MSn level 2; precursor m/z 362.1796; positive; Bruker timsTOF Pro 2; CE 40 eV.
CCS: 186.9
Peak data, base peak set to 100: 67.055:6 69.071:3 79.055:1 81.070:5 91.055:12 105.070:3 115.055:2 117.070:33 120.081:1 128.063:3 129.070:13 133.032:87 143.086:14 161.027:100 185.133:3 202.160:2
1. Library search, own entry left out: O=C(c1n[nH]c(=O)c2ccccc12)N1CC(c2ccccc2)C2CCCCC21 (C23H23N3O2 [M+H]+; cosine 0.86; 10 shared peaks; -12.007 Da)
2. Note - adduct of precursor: [M+H]+
3. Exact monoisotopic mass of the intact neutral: 361.1712
4. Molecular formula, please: C20H27NO3S
5. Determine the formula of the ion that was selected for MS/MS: C20H28NO3S+
6. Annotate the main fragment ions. 161.027 C6H9O3S+, 143.086 C11H11+, 133.032 C5H9O2S+, 129.070 C10H9+, 117.070 C9H9+, 91.055 C7H7+, 81.070 C6H9+, 67.055 C5H7+
7. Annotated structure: O=C(C1CCS(=O)(=O)CC1)N1CC2(CCCCC2)C1c1ccccc1
